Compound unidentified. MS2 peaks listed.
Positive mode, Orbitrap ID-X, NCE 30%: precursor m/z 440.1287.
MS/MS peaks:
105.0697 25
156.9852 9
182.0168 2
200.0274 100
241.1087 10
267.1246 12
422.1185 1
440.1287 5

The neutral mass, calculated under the [M+H]+ assumption, is 440.1287 - 1.0073 = 439.1214 Da.
formula_candidates=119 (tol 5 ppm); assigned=C22H19ClFN5O2; error=+0.7 ppm; rdbe=15
Key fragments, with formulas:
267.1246 C15H15N4O+, loss of C7H5ClFNO
241.1087 C13H13N4O+, loss of C9H7ClFNO
200.0274 C9H8ClFNO+, loss of C13H12N4O
156.9852 C7H3ClFO+, loss of C15H17N5O
105.0697 C8H9+, loss of C14H11ClFN5O2
Each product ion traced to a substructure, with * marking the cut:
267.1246 *CCn1ncc2c(=O)n(Cc3cccc(C)c3)cnc21
241.1087 *n1ncc2c(=O)n(Cc3cccc(C)c3)cnc21
200.0274 *CCNC(=O)c1c(F)cccc1Cl
156.9852 *C(=O)c1c(F)cccc1Cl
What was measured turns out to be Cc1cccc(Cn2cnc3c(cnn3CCNC(=O)c3c(F)cccc3Cl)c2=O)c1, i.e. C22H19ClFN5O2.
